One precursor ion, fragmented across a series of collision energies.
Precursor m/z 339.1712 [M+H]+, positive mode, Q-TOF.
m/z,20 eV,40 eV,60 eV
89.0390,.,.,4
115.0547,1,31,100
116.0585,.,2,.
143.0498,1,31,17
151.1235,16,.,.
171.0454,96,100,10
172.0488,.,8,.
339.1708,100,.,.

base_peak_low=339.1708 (C20H23N2O3+); base_peak_high=115.0547 (C9H7+)
{"fragments": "171.0454 C11H7O2+; 151.1235 C9H15N2+; 143.0498 C10H7O+; 115.0547 C9H7+", "formula": "C20H22N2O3", "name": "1-{1-[3-(furan-3-yl)benzoyl]piperidin-4-yl}pyrrolidin-2-one", "smiles": "c1cc(C(=O)N2CCC(N3CCCC3=O)CC2)cc(-c2ccoc2)c1"}
